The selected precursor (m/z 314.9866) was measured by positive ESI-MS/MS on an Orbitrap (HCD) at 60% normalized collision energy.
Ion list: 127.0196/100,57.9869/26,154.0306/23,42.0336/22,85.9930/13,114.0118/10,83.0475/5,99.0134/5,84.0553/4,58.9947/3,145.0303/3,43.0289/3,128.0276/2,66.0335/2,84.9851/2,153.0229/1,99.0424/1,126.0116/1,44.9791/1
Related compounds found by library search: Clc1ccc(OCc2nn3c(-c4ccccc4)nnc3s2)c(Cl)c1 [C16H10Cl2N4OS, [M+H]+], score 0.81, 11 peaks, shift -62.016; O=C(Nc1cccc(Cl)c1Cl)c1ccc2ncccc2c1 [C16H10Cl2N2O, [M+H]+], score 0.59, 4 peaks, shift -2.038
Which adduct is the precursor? [M+H]+
Anyone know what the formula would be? C11H8Cl2N4OS
Substructure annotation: benzene ring; aryl chloride
Structural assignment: Cc1nnc2sc(COc3ccc(Cl)cc3Cl)nn12
Q: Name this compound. 2,4-dichlorophenyl (3-methyl[1,2,4]triazolo[3,4-b][1,3,4]thiadiazol-6-yl)methyl ether
